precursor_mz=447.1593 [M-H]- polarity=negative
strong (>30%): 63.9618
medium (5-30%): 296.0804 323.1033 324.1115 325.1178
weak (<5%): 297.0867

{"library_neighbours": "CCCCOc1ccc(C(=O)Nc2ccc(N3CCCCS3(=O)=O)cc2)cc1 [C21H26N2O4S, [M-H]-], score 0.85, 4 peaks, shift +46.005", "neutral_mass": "448.1668", "formula": "C22H28N2O6S", "smiles": "C1CN(c2ccc(NC(=O)c3cc(OCC)c(OCC)c(OCC)c3)cc2)S(=O)(=O)C1", "instrument": "Orbitrap ID-X", "collision_energy": "60% (normalized)"}
